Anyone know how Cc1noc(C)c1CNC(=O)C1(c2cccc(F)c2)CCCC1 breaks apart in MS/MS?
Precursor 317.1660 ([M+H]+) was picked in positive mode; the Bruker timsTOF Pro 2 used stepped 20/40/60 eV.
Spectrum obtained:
67.054 30
68.050 132
82.065 61
83.029 36
86.060 30
98.060 244
109.045 952
110.060 236
135.060 23
163.092 609
208.113 72
288.139 23
317.166 999
